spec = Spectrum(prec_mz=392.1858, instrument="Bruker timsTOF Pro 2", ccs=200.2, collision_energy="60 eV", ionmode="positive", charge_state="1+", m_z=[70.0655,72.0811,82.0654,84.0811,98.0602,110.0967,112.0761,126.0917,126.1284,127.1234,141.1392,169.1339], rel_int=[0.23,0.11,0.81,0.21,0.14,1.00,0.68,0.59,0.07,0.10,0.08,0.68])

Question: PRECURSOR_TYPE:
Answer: [M+H]+
Question: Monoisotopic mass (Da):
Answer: 391.1775
Question: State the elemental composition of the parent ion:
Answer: C19H27ClN5O2+
Question: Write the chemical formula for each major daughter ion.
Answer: 169.1339 C9H17N2O+, 126.0917 C7H12NO+, 112.0761 C6H10NO+, 110.0967 C7H12N+, 98.0602 C5H8NO+, 84.0811 C5H10N+, 82.0654 C5H8N+, 70.0655 C4H8N+
Question: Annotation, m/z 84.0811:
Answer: C5H10N+
Question: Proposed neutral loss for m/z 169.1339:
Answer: C10H10ClN3O
Question: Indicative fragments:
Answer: 84.0811 = tetrahydropyridinium (piperidine type)
Question: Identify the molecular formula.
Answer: C19H26ClN5O2
Question: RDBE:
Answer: 9
Question: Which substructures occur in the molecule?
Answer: amide, methoxy, tertiary amine, benzene ring, piperidine, aryl chloride
Question: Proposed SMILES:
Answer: COc1ccc(Cl)c(-c2cn(CC(=O)NC3CCN(C(C)C)CC3)nn2)c1
